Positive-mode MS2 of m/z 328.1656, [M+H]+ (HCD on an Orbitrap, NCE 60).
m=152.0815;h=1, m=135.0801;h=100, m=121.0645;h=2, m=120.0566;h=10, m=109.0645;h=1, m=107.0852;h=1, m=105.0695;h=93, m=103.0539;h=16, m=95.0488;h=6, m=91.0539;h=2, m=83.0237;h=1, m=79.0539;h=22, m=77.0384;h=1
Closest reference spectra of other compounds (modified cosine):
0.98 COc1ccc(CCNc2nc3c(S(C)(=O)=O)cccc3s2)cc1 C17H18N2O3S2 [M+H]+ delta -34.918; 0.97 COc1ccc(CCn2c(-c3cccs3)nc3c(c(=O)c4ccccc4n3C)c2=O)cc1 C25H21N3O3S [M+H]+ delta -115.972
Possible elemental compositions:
C18H21N3O3 (+0.1 ppm), C10H25N5O5S (+2.1 ppm), C13H22ClN7O (+2.7 ppm), C12H27Cl2N5O (-2.9 ppm), C16H26NO4P (-5.0 ppm); 19 CHNOPSFCl formulas within 5 ppm
What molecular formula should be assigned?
C18H21N3O3
What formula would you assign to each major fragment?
135.0801 C9H11O+; 105.0695 C8H9+; 79.0539 C6H7+
Class-specific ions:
91.0539 = benzyl/tropylium
Structure, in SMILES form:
CCCc1nc(-c2noc(CC(C)c3ccccc3OC)n2)co1
